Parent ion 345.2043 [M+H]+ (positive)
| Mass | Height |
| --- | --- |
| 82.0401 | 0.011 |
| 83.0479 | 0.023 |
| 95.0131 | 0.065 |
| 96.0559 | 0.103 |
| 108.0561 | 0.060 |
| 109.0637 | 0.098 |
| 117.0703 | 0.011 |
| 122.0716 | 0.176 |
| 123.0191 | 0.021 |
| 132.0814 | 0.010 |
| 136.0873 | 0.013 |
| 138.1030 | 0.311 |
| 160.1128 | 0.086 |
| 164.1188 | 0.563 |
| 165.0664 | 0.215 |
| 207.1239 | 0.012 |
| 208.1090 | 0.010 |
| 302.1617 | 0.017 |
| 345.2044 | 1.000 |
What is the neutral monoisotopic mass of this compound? 344.1961
Suggest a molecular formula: C17H24N6O2
What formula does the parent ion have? C17H25N6O2+
Assigned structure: C1CCc2nnc(C(C)NC(=O)c3ccc(=O)n(CCC)n3)n2CC1
Instrument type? Bruker timsTOF Pro 2
Energy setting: 20/40/60 eV combined
CCS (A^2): 190.4
